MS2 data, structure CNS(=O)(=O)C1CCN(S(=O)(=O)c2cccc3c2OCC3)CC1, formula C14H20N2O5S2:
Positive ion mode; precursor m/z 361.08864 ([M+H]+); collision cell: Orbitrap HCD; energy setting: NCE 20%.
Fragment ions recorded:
strong (>30%): 183.01135 [C8H7O3S+] 201.02185 212.03789 [C9H10NO3S+] 266.08493 [C13H16NO3S+]
medium (5-30%): 82.06508 [C5H8N+] 84.08076 [C5H10N+] 330.04691 [C13H16NO5S2+]
weak (<5%): 98.06007 148.04272 [C5H10NO2S+] 214.05370 [C9H12NO3S+] 361.08875 [C14H21N2O5S2+]
